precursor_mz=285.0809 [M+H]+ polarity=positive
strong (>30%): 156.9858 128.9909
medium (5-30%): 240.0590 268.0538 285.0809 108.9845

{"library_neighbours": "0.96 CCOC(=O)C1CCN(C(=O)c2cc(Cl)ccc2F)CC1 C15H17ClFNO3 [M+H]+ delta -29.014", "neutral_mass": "284.0728", "formula": "C13H14ClFN2O2", "fragments": "268.0538 C13H12ClFNO2+; 240.0590 C12H12ClFNO+; 156.9858 C7H3ClFO+; 128.9909 C6H3ClF+; 108.9845 C6H2Cl+", "neutral_losses": "H3N (ammonia) to 268.0538; CH3NO (formamide (or NH3 + CO)) to 240.0590", "smiles": "NC(=O)C1CCN(C(=O)c2ccc(Cl)cc2F)CC1", "instrument": "Bruker timsTOF Pro 2", "collision_energy": "20/40/60 eV combined", "ccs": "236.0"}
